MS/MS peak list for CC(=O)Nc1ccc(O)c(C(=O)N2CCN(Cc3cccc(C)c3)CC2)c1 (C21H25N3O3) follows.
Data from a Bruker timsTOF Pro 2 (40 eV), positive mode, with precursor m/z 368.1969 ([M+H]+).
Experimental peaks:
Large [above 30% of base peak]: 105.0703 [C8H9+], 178.0507 [C9H8NO3+]. Medium [5-30%]: 191.1549 [C12H19N2+], 85.0759 [C4H9N2+]. Small [below 5%]: 108.0447 [C6H6NO+], 77.0385 [C6H5+], 79.0541 [C6H7+], 103.0548 [C8H7+].
Ion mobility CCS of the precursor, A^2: 194.7
